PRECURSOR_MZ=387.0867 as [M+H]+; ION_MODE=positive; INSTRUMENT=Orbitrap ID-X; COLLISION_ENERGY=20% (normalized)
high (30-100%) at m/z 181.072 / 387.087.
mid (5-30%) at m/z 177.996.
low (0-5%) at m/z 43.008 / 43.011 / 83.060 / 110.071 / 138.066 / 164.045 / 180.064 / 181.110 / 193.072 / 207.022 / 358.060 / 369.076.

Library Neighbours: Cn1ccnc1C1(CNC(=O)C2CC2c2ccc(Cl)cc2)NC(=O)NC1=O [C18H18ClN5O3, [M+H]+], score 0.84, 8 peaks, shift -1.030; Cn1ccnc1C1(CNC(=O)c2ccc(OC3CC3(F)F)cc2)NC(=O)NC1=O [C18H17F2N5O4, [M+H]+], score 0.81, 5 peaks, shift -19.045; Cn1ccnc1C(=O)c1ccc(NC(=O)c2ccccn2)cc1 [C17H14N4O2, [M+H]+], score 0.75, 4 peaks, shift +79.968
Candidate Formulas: C16H14N6O4S (-0.8 ppm), C15H24ClFO4S2 (+1.5 ppm), C9H19F4N4O4PS (-1.7 ppm); 104 CHNOPSFCl formulas within 5 ppm
Formula: C16H14N6O4S
Fragments: 181.072 C7H9N4O2+, 177.996 C8H4NO2S+, 83.060 C4H7N2+
Groups: amide; imide; urea; pyridine; thiophene; imidazole
Smiles: Cn1ccnc1C1(CNC(=O)c2cc3cc[nH]c(=O)c3s2)NC(=O)NC1=O
